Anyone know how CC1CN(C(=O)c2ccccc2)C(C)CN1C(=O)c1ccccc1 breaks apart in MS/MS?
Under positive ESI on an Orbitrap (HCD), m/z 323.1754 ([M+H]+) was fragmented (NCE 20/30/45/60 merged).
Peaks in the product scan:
TALL, >30% | 105.0330 [C7H5O+]
MEDIUM, 5-30% | 323.1752 [C20H23N2O2+]	95.0488 [C6H7O+]	123.1164	81.0695 [C6H9+]
SHORT, <5% | 77.0383 [C6H5+]	305.1651 [C20H21N2O+]	53.0383 [C4H5+]
